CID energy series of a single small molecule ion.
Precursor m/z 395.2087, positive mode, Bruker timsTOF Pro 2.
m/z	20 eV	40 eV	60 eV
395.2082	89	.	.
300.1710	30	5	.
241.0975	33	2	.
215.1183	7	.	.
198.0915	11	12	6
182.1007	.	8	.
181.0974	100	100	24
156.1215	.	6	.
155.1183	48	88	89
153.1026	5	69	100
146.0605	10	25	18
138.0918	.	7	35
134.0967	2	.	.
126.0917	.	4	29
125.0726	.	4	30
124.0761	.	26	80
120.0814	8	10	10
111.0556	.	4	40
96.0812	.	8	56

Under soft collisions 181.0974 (C9H13N2O2+) leads; under hard collisions 153.1026 (C8H13N2O+) leads.
ADDUCT: [M+H]+
FORMULA: C22H26N4O3
SMILES: CN1CC2C(CCCN2C(=O)NCc2ccc(Cn3ccccc3=O)cc2)C1=O
